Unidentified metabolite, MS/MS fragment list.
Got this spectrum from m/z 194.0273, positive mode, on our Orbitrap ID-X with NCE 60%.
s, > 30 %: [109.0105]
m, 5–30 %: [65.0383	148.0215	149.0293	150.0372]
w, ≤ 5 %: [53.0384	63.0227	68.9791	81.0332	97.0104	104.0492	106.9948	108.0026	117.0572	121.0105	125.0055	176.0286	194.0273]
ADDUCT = [M+H]+
FORMULA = C9H7NO2S
SMILES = c1(C)nc2ccc(C(=O)O)cc2s1
